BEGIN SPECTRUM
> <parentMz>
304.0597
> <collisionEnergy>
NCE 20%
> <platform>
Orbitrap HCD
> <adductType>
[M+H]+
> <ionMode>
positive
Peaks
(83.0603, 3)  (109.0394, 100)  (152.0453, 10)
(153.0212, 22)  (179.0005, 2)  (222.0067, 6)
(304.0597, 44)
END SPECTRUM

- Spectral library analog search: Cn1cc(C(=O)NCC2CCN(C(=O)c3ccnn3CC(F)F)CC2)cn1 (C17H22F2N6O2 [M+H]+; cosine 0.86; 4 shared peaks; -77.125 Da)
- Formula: C13H10ClN5O2
- Precursor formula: C13H11ClN5O2+
- Single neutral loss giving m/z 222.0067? C4H6N2
- Annotated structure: Cn1nccc1C(=O)Nc1nnc(-c2ccccc2Cl)o1
